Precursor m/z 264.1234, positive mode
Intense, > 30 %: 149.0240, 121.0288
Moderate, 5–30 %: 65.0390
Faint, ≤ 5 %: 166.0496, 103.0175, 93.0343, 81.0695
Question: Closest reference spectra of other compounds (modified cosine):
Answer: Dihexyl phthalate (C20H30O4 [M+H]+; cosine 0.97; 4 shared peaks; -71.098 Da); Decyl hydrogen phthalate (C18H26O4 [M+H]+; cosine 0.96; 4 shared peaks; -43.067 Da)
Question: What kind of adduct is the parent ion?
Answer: [M+H]+
Question: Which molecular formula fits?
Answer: C14H17NO4
Question: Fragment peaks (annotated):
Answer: 149.0240 C8H5O3+, 121.0288 C7H5O2+, 65.0390 C5H5+
Question: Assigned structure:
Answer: CC1(CNC(=O)c2ccc(C(=O)O)cc2)CCOC1
Question: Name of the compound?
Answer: 4-{[(3-methyloxolan-3-yl)methyl]carbamoyl}benzoic acid
Question: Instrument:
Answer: Bruker timsTOF Pro 2
Question: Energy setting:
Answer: 40 eV
Question: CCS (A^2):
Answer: 161.3
